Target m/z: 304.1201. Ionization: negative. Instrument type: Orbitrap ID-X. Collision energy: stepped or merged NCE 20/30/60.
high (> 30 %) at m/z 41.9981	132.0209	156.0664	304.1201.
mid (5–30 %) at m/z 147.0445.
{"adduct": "[M-H]-", "formula": "C16H19NO5", "groups": "amide, alcohol, methoxy, benzene ring, furan", "smiles": "COc1cccc2cc(C(=O)NCC3(O)CCOCC3)oc12"}
